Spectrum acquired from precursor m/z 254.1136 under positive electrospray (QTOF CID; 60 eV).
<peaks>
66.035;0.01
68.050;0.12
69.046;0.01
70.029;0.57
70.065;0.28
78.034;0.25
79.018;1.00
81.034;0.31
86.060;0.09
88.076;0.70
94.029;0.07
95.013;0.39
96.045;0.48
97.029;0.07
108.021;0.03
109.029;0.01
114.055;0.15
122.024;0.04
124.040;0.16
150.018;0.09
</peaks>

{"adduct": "[M+H]+", "candidate_formulas": "C11H15N3O4 (+0.3 ppm), C11H18ClF2NO (+7.2 ppm), C9H14F3N3O2 (+9.9 ppm); 15 CHNOPSFCl formulas within 10 ppm", "formula": "C11H15N3O4", "groups": "amide; urea; morpholine; furan", "smiles": "C(N)(=O)c1ccc(CNC(=O)N2CCOCC2)o1", "name": "N-[(5-carbamoylfuran-2-yl)methyl]morpholine-4-carboxamide"}
